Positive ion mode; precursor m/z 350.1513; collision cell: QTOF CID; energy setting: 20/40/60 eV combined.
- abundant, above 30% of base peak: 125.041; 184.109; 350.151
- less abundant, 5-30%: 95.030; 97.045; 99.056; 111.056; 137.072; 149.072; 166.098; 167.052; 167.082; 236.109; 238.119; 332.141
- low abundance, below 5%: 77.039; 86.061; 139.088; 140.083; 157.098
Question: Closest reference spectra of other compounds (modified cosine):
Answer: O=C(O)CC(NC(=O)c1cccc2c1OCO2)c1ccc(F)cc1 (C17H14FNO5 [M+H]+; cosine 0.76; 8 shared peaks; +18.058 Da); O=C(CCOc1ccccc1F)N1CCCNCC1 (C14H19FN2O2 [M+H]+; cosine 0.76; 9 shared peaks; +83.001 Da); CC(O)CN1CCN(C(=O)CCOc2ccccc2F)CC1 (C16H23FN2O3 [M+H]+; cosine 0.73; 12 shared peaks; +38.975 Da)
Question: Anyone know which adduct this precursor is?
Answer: [M+H]+
Question: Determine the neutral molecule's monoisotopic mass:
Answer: 349.1438
Question: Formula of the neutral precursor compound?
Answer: C17H20FN3O4
Question: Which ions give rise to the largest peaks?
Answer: 332.141 C17H19FN3O3+; 167.052 C9H8FO2+; 125.041 C7H6FO+; 99.056 C4H7N2O+; 97.045 C6H6F+
Question: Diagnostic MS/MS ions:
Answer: 77.039 = phenyl
Question: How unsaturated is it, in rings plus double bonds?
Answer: 9
Question: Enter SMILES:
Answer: c1ccc(OCCC(=O)NC2COCC2Oc2cnn(C)c2)c(F)c1
